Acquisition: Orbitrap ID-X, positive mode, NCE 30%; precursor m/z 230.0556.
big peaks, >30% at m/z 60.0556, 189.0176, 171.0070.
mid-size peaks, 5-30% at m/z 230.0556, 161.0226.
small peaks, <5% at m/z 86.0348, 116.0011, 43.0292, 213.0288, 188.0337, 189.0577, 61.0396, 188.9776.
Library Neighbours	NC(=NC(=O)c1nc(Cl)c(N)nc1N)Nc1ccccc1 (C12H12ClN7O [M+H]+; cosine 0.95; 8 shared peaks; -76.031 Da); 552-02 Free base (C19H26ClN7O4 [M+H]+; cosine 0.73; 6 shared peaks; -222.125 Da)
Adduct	[M+H]+
Neutral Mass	229.0479
Formula	C6H8ClN7O
Fragments	171.0070 C5H4ClN4O+; 86.0348 C2H4N3O+; 60.0556 CH6N3+
Smiles	NC(N)=NC(=O)c1nc(Cl)c(N)nc1N
Name	Amiloride
